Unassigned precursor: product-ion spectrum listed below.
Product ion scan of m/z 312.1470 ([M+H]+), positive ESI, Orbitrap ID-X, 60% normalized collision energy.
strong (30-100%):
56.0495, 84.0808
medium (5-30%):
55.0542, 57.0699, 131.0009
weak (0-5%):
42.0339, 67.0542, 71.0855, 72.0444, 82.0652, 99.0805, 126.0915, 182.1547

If [M+H]+ is correct, the neutral compound is 312.1470 - 1.0073 = 311.1397 Da.
Formula: C15H22ClN3O2, -1.1 ppm, RDBE 6 (one of 13 candidates at 5 ppm).
How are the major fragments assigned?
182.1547 C11H20NO+, loss of C4H3ClN2O
131.0009 C4H4ClN2O+, loss of C11H19NO
84.0808 C5H10N+, loss of C10H13ClN2O2; tetrahydropyridinium (piperidine type)
72.0444 C3H6NO+, loss of C12H17ClN2O
67.0542 C5H7+, loss of C10H16ClN3O2
57.0699 C4H9+, loss of C11H14ClN3O2; butyl cation
56.0495 C3H6N+, loss of C12H17ClN2O2
55.0542 C4H7+, loss of C11H16ClN3O2
42.0339 C2H4N+, loss of C13H19ClN2O2
The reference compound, CC(C)(C)CC(=O)N1CCC(Oc2ncc(Cl)cn2)CC1, has the formula C15H22ClN3O2.
